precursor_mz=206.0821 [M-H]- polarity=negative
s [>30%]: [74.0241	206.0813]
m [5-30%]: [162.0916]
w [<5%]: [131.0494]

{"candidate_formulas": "C9H15F2NS (+0.2 ppm), C11H13NO3 (-0.8 ppm), C6H14ClN5O (+3.3 ppm), C5H14N5O2P (+4.2 ppm)", "formula": "C11H13NO3", "groups": "carboxylic acid, amide, benzene ring", "smiles": "O=C(O)CNC(=O)CCc1ccccc1", "name": "Phenylpropionylglycine", "instrument": "Orbitrap ID-X", "collision_energy": "NCE 20"}
